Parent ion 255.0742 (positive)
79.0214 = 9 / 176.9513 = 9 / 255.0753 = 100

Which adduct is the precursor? [M+Na]+
Molecular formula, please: C12H12N2O3
The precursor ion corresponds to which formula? C12H12N2NaO3+
MS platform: Orbitrap ID-X
Collision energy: 20% (normalized)
